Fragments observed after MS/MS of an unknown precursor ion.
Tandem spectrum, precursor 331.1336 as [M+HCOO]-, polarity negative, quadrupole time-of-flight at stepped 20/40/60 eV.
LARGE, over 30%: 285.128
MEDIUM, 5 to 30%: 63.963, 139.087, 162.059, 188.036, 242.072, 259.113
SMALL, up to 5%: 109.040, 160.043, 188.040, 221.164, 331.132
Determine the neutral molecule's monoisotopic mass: 286.1351
What's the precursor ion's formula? C14H23N2O5S-
Formula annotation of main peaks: 285.128 C13H21N2O3S-, 259.113 C11H19N2O3S-, 242.072 C10H14N2O3S-, 162.059 C6H12NO2S-, 139.087 C7H11N2O-, 63.963 O2S-
Q: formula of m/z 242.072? C10H14N2O3S-
Neutral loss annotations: CH2O2 (formic acid from the adduct) to 285.128
Neutral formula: C13H22N2O3S
RDB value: 4
functional_groups: urea, alkyne
Structural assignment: C#CC(NC(=O)NCC1CCS(=O)(=O)CC1)C(C)C
